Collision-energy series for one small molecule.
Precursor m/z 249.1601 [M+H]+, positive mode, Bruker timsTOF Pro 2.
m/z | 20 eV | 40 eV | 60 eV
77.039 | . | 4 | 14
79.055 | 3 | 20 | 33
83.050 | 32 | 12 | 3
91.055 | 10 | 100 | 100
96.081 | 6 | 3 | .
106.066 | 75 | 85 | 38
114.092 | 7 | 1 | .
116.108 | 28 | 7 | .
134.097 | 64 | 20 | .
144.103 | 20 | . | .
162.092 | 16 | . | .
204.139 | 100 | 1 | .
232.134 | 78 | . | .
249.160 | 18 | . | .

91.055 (C7H7+) becomes the base peak at high energy, while 204.139 (C13H18NO+) holds that role at low energy.
Note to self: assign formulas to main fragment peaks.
232.134 C14H18NO2+; 204.139 C13H18NO+; 162.092 C10H12NO+; 144.103 C7H14NO2+; 134.097 C9H12N+; 116.108 C6H14NO+; 106.066 C7H8N+; 91.055 C7H7+
Which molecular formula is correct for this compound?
C14H20N2O2
Canonical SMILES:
CN(CC1CCOC1)C(=O)C(N)c1ccccc1
Name:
2-amino-N-methyl-N-[(oxolan-3-yl)methyl]-2-phenylacetamide
